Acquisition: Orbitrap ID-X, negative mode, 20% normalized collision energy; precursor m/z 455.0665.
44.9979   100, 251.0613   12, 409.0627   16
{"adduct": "[M+HCOO]-", "formula": "C17H16F2N4O2S2", "fragments": "409.0627 C17H15F2N4O2S2-", "neutral_losses": "CH2O2 (formic acid from the adduct) to 409.0627", "smiles": "O=S(=O)(c1cccn2c(SCc3cc(F)cc(F)c3)nnc12)N1CCCC1", "name": "1-[(3-{[(3,5-DIFLUOROPHENYL)METHYL]SULFANYL}-[1,2,4]TRIAZOLO[4,3-A]PYRIDIN-8-YL)SULFONYL]PYRROLIDINE"}
